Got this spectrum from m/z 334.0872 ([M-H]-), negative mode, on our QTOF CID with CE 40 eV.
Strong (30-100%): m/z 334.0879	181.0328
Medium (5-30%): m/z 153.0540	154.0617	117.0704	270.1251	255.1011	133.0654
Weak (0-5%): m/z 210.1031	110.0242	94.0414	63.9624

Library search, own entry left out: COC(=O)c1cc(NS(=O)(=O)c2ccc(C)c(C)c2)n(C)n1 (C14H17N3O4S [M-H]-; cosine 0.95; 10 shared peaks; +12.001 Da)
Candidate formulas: C15H17N3O4S (+1.5 ppm), C13H16F3N3O2S (+8.8 ppm), C12H18ClF4NO3 (+10.0 ppm); 75 CHNOPSFCl formulas within 10 ppm
Best-fit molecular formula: C15H17N3O4S
Structure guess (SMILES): COC(=O)c1cc(NS(=O)(=O)c2ccc3c(c2)CCC3)n(C)n1
